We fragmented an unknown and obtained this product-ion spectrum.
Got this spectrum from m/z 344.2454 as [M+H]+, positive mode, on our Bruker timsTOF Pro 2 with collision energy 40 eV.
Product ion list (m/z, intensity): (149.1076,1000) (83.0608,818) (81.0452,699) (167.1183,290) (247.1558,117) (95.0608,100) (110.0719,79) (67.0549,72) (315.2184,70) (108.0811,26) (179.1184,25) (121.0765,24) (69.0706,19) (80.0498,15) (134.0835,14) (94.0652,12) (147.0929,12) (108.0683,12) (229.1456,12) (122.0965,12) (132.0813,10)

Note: [M+H]+ assumed; M = 344.2454 - 1.0073 = 343.2381 Da.
Against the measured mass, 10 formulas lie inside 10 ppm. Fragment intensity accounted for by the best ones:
C16H30FN5O2 -0.7 ppm, 91%
C17H34N3O2P -2.2 ppm, 91%
C19H29N5O +2.7 ppm, 97%
Fragment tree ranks C19H29N5O first (+2.7 ppm, RDBE 8).
The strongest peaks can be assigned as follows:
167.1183 C9H15N2O+, loss of C10H15N3
149.1076 C9H13N2+, loss of C10H17N3O
110.0719 C5H8N3+, loss of C14H22N2O
95.0608 C5H7N2+, loss of C14H23N3O
83.0608 C4H7N2+, loss of C15H23N3O
81.0452 C4H5N2+, loss of C15H25N3O
67.0549 C5H7+, loss of C14H23N5O
Annotation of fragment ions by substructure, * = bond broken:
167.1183 *C1CCCOC1c1ccnn1C
149.1076 *Cc1ccnn1C1CCCC1
110.0719 *CNCc1ccnn1*
95.0608 *C(*)c1ccnn1C
Our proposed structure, Cn1nccc1C1OCCCC1CNCc1ccnn1C1CCCC1, matches the formula C19H29N5O.
